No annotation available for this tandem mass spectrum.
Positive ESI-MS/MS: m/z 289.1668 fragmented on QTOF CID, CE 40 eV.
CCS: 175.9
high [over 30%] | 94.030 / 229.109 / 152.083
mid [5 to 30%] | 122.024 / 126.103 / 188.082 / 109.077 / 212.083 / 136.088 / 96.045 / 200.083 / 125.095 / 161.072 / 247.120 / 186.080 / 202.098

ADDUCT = [M+H]+
NEUTRAL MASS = 288.1586
PRECURSOR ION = C15H21N4O2+
FRAGMENTS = 229.109 C12H13N4O+, 152.083 C7H10N3O+, 94.030 C5H4NO+
FORMULA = C15H20N4O2
RDBE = 8
GROUPS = amide, pyridine, pyrazole
SMILES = O(c1cccc(C(=O)Nc2c(C)nn(C)c2C)n1)C(C)C
